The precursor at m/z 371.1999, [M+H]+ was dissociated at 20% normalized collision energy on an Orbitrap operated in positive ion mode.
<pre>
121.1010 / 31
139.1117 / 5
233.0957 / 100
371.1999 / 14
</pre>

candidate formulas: C18H30N2O4S (0.0 ppm), C12H31N6O3PS (+2.8 ppm), C19H26N6S (-3.6 ppm), C18H33ClF2OS (+4.7 ppm), C24H25F3 (+4.8 ppm); 33 CHNOPSFCl formulas within 5 ppm
formula: C18H30N2O4S
precursor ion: C18H31N2O4S+
fragments: 233.0957 C9H17N2O3S+, 139.1117 C9H15O+, 121.1010 C9H13+
groups: amide, sulfone, piperazine
smiles: O=C(CCC1CCCCC1)N1CCN(C(=O)C2CCS(=O)(=O)C2)CC1
